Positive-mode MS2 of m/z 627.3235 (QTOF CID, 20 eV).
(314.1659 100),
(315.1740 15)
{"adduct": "[2M+H]+", "formula": "C18H20FN3O", "fragments": "314.1659 C18H21FN3O+"}
